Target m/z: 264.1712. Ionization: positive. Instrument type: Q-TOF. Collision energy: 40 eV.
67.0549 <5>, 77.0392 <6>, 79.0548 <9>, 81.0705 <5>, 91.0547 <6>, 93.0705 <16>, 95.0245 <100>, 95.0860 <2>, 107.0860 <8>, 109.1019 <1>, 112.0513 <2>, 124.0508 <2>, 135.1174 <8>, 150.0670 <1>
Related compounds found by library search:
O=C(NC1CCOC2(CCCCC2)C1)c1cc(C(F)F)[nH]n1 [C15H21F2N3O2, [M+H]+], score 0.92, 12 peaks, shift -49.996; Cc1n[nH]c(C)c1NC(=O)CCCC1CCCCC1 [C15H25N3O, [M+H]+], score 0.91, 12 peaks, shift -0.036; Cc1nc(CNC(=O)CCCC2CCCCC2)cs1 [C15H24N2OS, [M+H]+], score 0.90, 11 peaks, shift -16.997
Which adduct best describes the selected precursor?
[M+H]+
Which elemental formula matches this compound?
C14H21N3O2
Propose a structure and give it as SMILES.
c1c[nH]nc1C(=O)NCC1CCC2(CCCCC2)O1
Name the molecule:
N-({1-oxaspiro[4.5]decan-2-yl}methyl)-1H-pyrazole-3-carboxamide
